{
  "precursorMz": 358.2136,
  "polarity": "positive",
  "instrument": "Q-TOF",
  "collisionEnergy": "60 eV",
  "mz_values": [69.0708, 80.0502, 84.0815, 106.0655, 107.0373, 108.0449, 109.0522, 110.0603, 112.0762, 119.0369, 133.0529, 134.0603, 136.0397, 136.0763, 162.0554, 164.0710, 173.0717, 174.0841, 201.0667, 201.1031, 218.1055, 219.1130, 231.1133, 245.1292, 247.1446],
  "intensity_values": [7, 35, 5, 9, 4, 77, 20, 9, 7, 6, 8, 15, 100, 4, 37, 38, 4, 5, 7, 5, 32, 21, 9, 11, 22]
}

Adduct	[M+H]+
Formula	C20H27N3O3
Smiles	CCOc1ccc(C(=O)N2CCCCC2)cc1NC(C)c1cc(C)on1
Name	2-ethoxy-N-[1-(5-methyl-1,2-oxazol-3-yl)ethyl]-5-(piperidine-1-carbonyl)aniline
